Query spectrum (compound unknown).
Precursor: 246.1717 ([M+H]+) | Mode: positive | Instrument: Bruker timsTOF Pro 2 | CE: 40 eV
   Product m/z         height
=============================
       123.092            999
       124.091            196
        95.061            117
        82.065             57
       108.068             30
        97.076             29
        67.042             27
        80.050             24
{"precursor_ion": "C13H20N5+", "formula": "C13H19N5", "smiles": "CCc1nn(C)cc1CNc1nc(C)cnc1C"}
